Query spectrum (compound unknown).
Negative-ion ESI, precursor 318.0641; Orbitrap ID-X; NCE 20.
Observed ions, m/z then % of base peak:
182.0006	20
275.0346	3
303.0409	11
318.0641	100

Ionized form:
[M-H]-
Composition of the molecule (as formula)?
C15H14ClN3O3
Structure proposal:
COc1cc(Cl)c(C=NNC(=O)c2ccncc2)cc1OC
